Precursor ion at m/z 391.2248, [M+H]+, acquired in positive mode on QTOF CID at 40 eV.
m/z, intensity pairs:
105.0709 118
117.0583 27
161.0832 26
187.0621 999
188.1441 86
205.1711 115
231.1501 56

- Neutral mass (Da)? 390.2168
- Assign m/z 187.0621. C9H7N4O+
- Product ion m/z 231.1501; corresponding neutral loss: C8H8N4
- Formula: C22H26N6O
- Identify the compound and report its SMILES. O=C(NCC1CCN(CCc2ccccc2)C1)Nc1ccc(-n2cccn2)nc1
